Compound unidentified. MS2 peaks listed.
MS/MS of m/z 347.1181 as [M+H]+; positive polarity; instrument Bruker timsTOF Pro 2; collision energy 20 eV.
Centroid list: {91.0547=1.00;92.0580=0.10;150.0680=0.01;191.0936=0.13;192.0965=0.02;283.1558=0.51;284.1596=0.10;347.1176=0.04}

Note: [M+H]+ assumed; M = 347.1181 - 1.0073 = 346.1108 Da.
Formula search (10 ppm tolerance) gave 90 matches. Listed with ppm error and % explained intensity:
C13H19FN4O4S -0.8 ppm, 95%
C14H23N2O4PS -2.3 ppm, 95%
C16H18N4O3S +2.5 ppm, 95%
Equal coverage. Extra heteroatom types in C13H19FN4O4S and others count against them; C16H18N4O3S stands (+2.5 ppm, RDBE 10).
The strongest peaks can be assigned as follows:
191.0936 C9H11N4O+, loss of C7H8O2S
91.0547 C7H7+, loss of C9H12N4O3S; benzyl/tropylium
Cleavage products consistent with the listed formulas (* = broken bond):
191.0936 *N1CCN(C(=O)c2cnccn2)CC1
91.0547 *Cc1ccccc1
Confirmed: O=C(c1cnccn1)N1CCN(S(=O)(=O)Cc2ccccc2)CC1 (C16H18N4O3S).
